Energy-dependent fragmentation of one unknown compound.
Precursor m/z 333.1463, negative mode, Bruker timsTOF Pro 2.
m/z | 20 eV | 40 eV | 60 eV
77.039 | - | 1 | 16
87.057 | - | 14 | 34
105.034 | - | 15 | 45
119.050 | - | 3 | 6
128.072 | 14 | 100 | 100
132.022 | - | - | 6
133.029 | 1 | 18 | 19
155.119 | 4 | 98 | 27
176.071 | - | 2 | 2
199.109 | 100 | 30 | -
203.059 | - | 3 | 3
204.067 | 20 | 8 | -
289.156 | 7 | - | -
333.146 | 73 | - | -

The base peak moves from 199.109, C9H15N2O3-, at the lowest energy to 128.072, C6H10NO2-, at the highest.
Which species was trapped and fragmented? [M-H]-. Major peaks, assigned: 204.067 C11H10NO3-; 199.109 C9H15N2O3-; 155.119 C8H15N2O-; 133.029 C8H5O2-; 128.072 C6H10NO2-; 105.034 C7H5O-; 87.057 C3H7N2O-; 77.039 C6H5-. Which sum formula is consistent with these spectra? C17H22N2O5. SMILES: CN(CC(=O)N1CCCC(C(=O)O)C1)C(=O)Cc1ccc(O)cc1.
